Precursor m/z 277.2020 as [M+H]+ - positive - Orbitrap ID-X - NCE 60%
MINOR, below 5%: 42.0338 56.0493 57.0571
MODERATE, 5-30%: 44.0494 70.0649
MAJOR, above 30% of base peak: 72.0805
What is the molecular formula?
C15H24N4O
Detected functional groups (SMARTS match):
amide; tertiary amine; pyrazole
Can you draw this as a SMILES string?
C1CCC2(C1)CC2C(=O)Nc1ccn(CCN(C)C)n1
